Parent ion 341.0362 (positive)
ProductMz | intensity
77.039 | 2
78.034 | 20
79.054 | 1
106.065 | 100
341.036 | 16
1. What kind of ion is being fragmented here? [M+H]+
2. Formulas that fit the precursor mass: C9H16ClF3N2O2S2 (-1.3 ppm), C14H13ClN2O4S (+1.4 ppm), C9H10F6N2O3S (-8.0 ppm), C8H11F2N6O3PS (-8.8 ppm); 135 CHNOPSFCl formulas within 10 ppm
3. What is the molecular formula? C14H13ClN2O4S
4. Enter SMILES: CC(NS(=O)(=O)c1cc(C(=O)O)ccc1Cl)c1ccccn1
5. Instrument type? Bruker timsTOF Pro 2
6. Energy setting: 20/40/60 eV combined
7. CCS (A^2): 173.2
